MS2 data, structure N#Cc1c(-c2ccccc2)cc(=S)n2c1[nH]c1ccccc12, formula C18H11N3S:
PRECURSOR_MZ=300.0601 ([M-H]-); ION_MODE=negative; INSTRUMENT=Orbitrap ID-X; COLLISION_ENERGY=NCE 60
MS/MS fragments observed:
300.060(100)[C18H10N3S-] 256.087(11) 268.087(7) 267.079(5) 298.044(3) 273.048(2)[C17H9N2S-]
